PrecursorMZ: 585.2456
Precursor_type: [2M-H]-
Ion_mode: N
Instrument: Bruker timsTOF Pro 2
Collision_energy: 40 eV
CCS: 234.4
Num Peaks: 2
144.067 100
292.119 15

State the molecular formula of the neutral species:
C15H19NO5
Structure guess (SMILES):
COc1ccccc1CC(=O)N1CCOCC1CC(=O)O
